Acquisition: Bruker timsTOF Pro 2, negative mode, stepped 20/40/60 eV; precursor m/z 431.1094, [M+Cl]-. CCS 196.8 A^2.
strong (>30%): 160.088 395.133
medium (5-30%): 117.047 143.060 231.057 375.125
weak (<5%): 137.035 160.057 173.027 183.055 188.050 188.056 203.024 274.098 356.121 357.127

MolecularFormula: C21H18F2N4O2
Identify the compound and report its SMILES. C(Cc1ncc(-c2c(F)cccc2F)o1)C(=O)NC(C)c1nc2ccccc2[nH]1
